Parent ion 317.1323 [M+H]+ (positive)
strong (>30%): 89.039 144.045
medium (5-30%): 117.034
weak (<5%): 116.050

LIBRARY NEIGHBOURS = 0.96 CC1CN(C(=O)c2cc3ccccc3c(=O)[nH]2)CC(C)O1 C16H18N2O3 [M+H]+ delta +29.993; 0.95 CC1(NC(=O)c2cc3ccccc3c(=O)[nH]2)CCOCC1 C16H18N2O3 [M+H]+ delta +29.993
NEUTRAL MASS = 316.1245
CANDIDATE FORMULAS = C17H20N2O2S (+1.5 ppm), C11H23Cl2FN4O (+5.5 ppm), C8H19F2N6O3P (+8.2 ppm); 52 CHNOPSFCl formulas within 10 ppm
FORMULA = C17H20N2O2S
FRAGMENTS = 144.045 C9H6NO+
SMILES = c1(=O)[nH]c(C(=O)N2CCSC(C(C)C)C2)cc2ccccc12
NAME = 3-[2-(propan-2-yl)thiomorpholine-4-carbonyl]-1,2-dihydroisoquinolin-1-one
INSTRUMENT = Bruker timsTOF Pro 2
COLLISION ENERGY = 60 eV
CCS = 173.4
